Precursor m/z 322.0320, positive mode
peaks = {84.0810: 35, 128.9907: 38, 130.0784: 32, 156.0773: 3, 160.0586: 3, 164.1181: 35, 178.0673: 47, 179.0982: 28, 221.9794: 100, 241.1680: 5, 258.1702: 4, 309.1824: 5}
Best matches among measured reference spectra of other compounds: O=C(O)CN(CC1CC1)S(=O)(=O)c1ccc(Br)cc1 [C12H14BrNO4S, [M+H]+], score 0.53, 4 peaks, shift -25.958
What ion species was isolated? [M+H]+
What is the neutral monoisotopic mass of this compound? 321.0238
Best-fit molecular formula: C12H13ClFNO4S
Tentative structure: O=C(O)CN(CC1CC1)S(=O)(=O)c1ccc(F)c(Cl)c1
Instrument: Bruker timsTOF Pro 2
CE: stepped 20/60 eV
CCS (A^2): 175.5
